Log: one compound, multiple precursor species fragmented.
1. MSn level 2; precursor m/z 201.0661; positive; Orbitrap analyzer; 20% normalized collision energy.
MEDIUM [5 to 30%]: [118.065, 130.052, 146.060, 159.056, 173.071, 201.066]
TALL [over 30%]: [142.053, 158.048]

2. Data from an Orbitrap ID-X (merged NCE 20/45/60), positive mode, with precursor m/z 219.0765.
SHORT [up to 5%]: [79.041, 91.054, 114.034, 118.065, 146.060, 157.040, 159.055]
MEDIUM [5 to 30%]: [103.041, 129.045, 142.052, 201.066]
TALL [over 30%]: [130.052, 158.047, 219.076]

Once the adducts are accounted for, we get 218.0694 from 201.0661 as [M+H-H2O]+; 218.0692 from 219.0765 as [M+H]+.
{"formula": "C11H10N2O3", "fragments": "from the [M+H-H2O]+ precursor, 173.071 C10H9N2O+; 159.056 C9H7N2O+; 158.048 C9H6N2O+; 142.053 C9H6N2+; 130.052 C8H6N2+", "smiles": "COc1ccc(-n2ccc(C(=O)O)n2)cc1", "name": "1-(4-methoxyphenyl)-1H-pyrazole-3-carboxylic acid"}
